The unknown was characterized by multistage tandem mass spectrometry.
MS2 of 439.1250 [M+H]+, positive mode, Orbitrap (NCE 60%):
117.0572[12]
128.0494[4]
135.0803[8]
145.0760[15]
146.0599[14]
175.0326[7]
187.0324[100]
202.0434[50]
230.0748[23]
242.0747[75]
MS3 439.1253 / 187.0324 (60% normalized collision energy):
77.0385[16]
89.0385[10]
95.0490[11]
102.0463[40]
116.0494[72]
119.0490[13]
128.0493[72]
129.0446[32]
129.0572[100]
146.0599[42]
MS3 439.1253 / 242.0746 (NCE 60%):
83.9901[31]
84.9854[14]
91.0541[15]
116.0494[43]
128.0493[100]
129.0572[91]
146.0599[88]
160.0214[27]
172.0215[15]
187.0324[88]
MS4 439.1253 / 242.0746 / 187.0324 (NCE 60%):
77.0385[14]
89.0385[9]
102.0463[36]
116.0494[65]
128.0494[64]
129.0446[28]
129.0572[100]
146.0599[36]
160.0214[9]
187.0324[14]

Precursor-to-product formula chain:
C22H23N4O2S2+, minus C9H11NO2S gives C13H12N3S+, minus C3H5N gives C10H7N2S+
Question: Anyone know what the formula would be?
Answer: C22H22N4O2S2
Question: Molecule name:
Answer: N-({2-ETHYL-6-PHENYLIMIDAZO[2,1-B][1,3,4]THIADIAZOL-5-YL}METHYL)-2,3-DIHYDRO-1H-INDENE-5-SULFONAMIDE
Question: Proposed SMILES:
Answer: c1ccccc1-c1nc2sc(CC)nn2c1CNS(=O)(=O)c1ccc2c(c1)CCC2
